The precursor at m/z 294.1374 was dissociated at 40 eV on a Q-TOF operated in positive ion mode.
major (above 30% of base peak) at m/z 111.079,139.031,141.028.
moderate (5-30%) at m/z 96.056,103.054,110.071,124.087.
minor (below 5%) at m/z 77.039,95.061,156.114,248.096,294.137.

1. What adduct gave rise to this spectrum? [M+H]+
2. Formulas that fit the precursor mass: C8H19F4N5S (+1.3 ppm), C15H20ClN3O (+2.2 ppm), C13H16FN5O2 (+4.5 ppm), C18H16FN3 (-9.2 ppm); 24 CHNOPSFCl formulas within 10 ppm
3. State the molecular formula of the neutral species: C15H20ClN3O
4. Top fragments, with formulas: 156.114 C7H14N3O+, 139.031 C8H8Cl+, 124.087 C6H10N3+, 110.071 C5H8N3+, 103.054 C8H7+, 77.039 C6H5+
5. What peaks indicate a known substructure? 77.039 = phenyl
6. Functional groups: alcohol, benzene ring, pyrazole, aryl chloride
7. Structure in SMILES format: Cc1ccc(CNc2c(C)c(C)nn2CCO)cc1Cl
